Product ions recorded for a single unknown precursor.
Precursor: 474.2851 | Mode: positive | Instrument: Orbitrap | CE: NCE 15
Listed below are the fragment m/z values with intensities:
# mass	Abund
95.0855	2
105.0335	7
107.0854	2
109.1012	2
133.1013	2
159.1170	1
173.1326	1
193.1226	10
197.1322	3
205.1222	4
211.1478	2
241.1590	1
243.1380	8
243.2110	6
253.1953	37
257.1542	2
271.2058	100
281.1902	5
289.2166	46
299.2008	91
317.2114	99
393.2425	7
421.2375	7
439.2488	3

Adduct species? [M+NH4]+. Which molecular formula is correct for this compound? C27H36O6. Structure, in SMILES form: C=C1C(O)C(OC(=O)c2ccccc2)C2C(C)(C(=O)O)CCCC2(C)C1CCC(C)=CCO.
